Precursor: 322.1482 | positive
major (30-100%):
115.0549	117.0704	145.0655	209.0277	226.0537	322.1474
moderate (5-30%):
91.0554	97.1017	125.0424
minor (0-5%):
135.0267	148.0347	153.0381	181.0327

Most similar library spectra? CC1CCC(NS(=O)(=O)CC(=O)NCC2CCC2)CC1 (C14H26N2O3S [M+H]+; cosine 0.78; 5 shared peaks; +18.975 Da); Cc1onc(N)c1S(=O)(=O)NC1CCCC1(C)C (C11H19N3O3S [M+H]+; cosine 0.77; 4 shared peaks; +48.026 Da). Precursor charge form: [M+H]+. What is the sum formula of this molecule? C17H23NO3S. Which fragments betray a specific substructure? 91.0554 = benzyl/tropylium. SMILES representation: CCC1(CNC(=O)C2Cc3cc(C)ccc3S2(=O)=O)CCC1. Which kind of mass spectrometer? Bruker timsTOF Pro 2. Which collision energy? 20/40/60 eV combined. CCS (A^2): 177.3.
